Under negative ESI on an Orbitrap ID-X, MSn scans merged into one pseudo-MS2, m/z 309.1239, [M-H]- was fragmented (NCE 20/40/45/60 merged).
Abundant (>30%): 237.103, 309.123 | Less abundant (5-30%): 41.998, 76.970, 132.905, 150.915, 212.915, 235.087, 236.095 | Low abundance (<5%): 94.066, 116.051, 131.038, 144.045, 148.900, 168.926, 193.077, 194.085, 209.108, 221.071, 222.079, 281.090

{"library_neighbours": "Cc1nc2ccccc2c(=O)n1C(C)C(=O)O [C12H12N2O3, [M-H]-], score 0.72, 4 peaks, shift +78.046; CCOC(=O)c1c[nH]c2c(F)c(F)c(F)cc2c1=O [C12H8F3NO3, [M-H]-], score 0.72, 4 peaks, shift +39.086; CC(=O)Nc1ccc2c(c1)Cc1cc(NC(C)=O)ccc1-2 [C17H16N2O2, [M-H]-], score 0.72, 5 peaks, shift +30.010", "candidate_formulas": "C8H16F2N8O3 (-0.5 ppm), C18H18N2O3 (-1.8 ppm), C9H20FN6O3P (-2.2 ppm), C10H20ClFN6O2 (-2.8 ppm), C12H24Cl2N4O (-5.0 ppm); 21 CHNOPSFCl formulas within 5 ppm", "formula": "C18H18N2O3", "fragments": "237.103 C15H13N2O-; 236.095 C15H12N2O-; 235.087 C15H11N2O-; 194.085 C13H10N2-; 193.077 C13H9N2-; 131.038 C8H5NO-; 94.066 C6H8N-; 41.998 CNO-", "smiles": "CCOC(=O)c1c(C)[nH]c(C=C2C(=O)Nc3ccccc32)c1C", "name": "VEGF Receptor 2 Kinase Inhibitor I"}
